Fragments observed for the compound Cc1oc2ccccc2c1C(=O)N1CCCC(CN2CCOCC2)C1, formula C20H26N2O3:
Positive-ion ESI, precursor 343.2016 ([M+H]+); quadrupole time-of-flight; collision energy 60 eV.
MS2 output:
77.0388|7 / 100.0761|2 / 103.0548|20 / 131.0499|8 / 159.0446|100
CCS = 180.2
